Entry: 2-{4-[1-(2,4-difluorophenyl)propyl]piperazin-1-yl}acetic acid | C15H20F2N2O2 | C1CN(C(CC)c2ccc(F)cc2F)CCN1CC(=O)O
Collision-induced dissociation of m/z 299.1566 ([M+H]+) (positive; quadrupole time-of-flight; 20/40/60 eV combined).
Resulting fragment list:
strong (>30%): 127.036 [C7H5F2+]
medium (5-30%): 299.157 [C15H21F2N2O2+] 155.068 [C9H9F2+] 145.098 [C6H13N2O2+] 99.092 [C5H11N2+]
weak (<5%): 101.020
CCS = 166.1
